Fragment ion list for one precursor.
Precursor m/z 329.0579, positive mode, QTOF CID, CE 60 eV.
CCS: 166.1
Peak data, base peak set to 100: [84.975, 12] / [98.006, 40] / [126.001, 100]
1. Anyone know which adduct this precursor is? [M+H]+
2. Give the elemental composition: C14H11F3N2O2S
3. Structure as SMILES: Cc1nc(C(=O)N2CCOc3ccc(C(F)(F)F)cc32)cs1
